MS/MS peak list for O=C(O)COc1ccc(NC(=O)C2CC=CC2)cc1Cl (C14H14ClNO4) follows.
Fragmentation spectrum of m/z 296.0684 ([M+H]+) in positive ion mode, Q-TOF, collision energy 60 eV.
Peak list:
* 67.0550[8]
* 78.0347[8]
* 80.0140[19]
* 90.0353[3]
* 93.0580[23]
* 95.0247[55]
* 99.0002[5]
* 106.0293[28]
* 114.0111[9]
* 114.9952[18]
* 126.0114[3]
* 142.0058[100]
Collision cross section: 172.2
